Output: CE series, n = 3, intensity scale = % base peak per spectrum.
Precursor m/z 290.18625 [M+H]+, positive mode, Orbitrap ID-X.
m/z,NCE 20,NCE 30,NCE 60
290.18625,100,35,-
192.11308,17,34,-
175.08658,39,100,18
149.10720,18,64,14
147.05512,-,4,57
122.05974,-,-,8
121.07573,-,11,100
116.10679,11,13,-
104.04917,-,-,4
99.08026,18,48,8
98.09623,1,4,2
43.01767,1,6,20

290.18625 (C16H24N3O2+) dominates at low energy and 121.07573 (C7H9N2+) at high energy.
1. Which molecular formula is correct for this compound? C16H23N3O2
2. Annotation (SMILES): c1cc(NC(=O)NC2(C)CCOC2C)ncc1C1CCC1
